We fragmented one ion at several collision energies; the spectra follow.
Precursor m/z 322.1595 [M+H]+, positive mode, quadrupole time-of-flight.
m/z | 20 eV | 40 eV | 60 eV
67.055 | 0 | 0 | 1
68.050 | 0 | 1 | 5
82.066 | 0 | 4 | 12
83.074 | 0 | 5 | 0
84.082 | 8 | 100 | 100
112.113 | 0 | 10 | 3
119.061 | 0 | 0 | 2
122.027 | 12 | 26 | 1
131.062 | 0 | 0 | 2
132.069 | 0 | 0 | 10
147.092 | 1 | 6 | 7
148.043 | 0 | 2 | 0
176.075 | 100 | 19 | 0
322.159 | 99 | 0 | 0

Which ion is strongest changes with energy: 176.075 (C7H14NO2S+) at the low end, 84.082 (C5H10N+) at the high end.
Assign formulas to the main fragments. 176.075 C7H14NO2S+, 132.069 C8H8N2+, 122.027 C3H8NO2S+, 84.082 C5H10N+, 82.066 C5H8N+. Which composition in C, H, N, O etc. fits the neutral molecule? C16H23N3O2S. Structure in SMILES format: CCc1nc2ccccc2n1C1CCCN(S(=O)(=O)CC)C1.
